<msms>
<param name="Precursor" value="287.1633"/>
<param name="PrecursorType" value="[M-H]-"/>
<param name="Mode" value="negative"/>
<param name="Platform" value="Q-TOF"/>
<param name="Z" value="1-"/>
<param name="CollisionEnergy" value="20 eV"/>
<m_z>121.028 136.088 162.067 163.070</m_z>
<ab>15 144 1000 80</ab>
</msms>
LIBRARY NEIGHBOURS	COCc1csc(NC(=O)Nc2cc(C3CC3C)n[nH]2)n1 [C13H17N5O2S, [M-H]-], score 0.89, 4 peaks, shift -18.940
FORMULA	C14H20N6O
SMILES	CC1CC1c1cc(NC(=O)Nc2ccn(C(C)C)n2)[nH]n1
